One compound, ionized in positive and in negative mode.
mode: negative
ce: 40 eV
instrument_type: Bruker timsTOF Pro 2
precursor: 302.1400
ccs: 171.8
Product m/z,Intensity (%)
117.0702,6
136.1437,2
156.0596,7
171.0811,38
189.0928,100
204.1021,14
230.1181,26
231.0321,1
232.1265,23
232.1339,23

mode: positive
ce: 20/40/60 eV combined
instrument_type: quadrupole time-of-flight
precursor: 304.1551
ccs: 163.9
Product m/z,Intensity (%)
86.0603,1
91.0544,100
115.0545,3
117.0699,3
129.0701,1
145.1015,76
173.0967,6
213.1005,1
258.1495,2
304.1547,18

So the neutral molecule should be 303.1473 from 302.1400 as [M-H]-; 303.1478 from 304.1551 as [M+H]+.
- Which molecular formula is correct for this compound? C17H21NO4
- Which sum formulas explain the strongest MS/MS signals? from the [M+H]+ precursor, 173.0967 C12H13O+, 145.1015 C11H13+, 91.0544 C7H7+
- SMILES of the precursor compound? O=C(O)C1CN(C(=O)C2(Cc3ccccc3)CCC2)CCO1
